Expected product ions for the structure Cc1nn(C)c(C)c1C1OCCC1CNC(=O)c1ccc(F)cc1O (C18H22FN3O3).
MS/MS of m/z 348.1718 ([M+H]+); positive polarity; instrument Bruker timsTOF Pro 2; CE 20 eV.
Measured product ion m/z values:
**ABUNDANT [30-100%]** 83.050 181.134 193.134 238.088
**LESS ABUNDANT [5-30%]** 100.076 111.092 139.020 168.046 348.173
